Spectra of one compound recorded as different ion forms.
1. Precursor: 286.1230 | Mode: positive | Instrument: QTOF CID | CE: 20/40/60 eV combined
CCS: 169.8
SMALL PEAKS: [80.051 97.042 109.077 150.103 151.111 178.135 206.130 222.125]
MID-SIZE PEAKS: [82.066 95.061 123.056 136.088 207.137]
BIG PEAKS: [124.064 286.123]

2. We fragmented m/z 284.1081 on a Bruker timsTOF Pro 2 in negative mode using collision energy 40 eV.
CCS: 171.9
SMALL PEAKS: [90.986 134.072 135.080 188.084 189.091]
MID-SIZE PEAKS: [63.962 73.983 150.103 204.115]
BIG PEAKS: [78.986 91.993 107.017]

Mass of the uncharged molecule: 285.1157 from 286.1230 as [M+H]+; 285.1154 from 284.1081 as [M-H]-.
1. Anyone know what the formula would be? C12H19N3O3S
2. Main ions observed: from the [M+H]+ precursor, 207.137 C11H17N3O+; 206.130 C11H16N3O+; 136.088 C7H10N3+
3. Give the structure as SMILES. CC(C(=O)Nc1cnc(C(C)(C)C)nc1)S(C)(=O)=O
